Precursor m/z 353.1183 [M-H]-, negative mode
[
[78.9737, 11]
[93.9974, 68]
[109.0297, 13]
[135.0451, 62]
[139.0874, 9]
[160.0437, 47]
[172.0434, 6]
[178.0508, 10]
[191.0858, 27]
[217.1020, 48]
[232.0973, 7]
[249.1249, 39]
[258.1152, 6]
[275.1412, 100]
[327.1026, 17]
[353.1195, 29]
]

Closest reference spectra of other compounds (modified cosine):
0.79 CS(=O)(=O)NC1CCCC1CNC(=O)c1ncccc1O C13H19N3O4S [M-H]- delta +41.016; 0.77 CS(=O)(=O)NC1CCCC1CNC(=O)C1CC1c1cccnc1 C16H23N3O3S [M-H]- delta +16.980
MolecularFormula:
C16H22N2O5S
Note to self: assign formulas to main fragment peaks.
327.1026 C14H19N2O5S-, 275.1412 C15H19N2O3-, 249.1249 C13H17N2O3-, 191.0858 C7H15N2O2S-, 160.0437 C6H10NO2S-, 135.0451 C8H7O2-, 109.0297 C6H5O2-, 93.9974 CH4NO2S-
What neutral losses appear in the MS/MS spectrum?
C2H2 (acetylene) to 327.1026
Hydrogen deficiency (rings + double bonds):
7
Suggested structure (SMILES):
O=C(NCC1CCCC1NS(C)(=O)=O)c1cccc2c1OCCO2
Which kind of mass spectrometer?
Bruker timsTOF Pro 2
Energy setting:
40 eV
Collision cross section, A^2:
178.5
